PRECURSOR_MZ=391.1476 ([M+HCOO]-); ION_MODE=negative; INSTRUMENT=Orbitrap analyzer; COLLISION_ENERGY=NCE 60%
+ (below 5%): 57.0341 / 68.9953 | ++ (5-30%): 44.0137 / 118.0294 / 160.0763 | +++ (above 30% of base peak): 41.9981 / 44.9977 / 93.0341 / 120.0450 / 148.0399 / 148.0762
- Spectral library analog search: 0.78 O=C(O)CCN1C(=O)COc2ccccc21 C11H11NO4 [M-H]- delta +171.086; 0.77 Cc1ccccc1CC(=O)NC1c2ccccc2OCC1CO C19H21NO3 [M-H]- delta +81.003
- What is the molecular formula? C16H21F3N2O3
- What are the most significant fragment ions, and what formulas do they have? 160.0763 C10H10NO-, 148.0762 C9H10NO-, 148.0399 C8H6NO2-, 120.0450 C7H6NO-, 118.0294 C7H4NO-, 93.0341 C6H5O-, 44.0137 CH2NO-, 41.9981 CNO-
- Are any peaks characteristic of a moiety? 41.9981 = cyanate
- Resolved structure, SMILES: C(O)C1COc2ccccc2C1NC(=O)NC(C(C)C)C(F)(F)F
